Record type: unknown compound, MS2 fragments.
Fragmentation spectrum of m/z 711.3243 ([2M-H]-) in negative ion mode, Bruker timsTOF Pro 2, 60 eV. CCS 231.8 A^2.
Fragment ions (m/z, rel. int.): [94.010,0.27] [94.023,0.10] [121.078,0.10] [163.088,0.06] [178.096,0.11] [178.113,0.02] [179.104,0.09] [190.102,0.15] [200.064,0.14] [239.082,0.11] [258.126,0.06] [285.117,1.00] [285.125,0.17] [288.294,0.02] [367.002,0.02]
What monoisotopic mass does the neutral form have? 356.1660
Looking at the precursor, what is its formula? C32H43F4N8O6-
Determine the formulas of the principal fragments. 200.064 C8H8F2N3O-
Propose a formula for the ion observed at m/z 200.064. C8H8F2N3O-
Elemental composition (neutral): C16H22F2N4O3
What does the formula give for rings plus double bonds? 7
Can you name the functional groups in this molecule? amide; alcohol; pyrrolidine; pyrazole
Structure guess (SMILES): C1C(c2cnn(C)c2)C(C(=O)NC)CN1C(=O)C(F)(F)C1(O)CCC1
